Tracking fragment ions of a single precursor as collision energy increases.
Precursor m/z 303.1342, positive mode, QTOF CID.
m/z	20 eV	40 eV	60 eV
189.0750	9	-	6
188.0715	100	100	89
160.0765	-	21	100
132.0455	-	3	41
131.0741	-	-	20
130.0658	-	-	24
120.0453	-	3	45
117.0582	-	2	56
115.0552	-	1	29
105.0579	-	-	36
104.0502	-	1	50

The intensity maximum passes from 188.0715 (C11H10NO2+) at low energy to 160.0765 (C10H10NO+) at high energy.
Note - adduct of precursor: [M+H]+. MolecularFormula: C16H18N2O4. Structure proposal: c1cc(N2CCCC2=O)ccc1C(=O)N1CCCC1C(=O)O.
